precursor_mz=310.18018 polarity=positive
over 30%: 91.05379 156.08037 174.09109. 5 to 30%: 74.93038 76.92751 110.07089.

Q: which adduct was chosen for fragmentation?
[M+H]+
Elemental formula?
C20H23NO2
Precursor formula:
C20H24NO2+
Major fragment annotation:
174.09109 C11H12NO+; 156.08037 C11H10N+; 91.05379 C7H7+
Substructure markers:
91.05379 = benzyl/tropylium
Elucidated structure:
C(CC)Oc1ccc(C2CC(=O)Nc3cc(C)c(C)cc32)cc1
Instrument:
Orbitrap ID-X
Which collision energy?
NCE 60%
